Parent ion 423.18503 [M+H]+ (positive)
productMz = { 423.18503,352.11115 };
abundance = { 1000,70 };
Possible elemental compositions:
C23H26N4O2S (+0.3 ppm), C13H32FN4O6PS (+3.2 ppm), C10H22F4N10O4 (+3.8 ppm); 81 CHNOPSFCl formulas within 5 ppm
Which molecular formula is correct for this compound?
C23H26N4O2S
Which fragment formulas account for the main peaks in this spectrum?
352.11115 C19H18N3O2S+
Neutral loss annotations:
C4H9N (pyrrolidine) to 352.11115
Q: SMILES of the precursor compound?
C1Cc2sc(C(=O)N3CCCC3)cc2CC1C(=O)NCc1nc2ccccc2n1C
Instrument:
Orbitrap ID-X
CE:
NCE 20
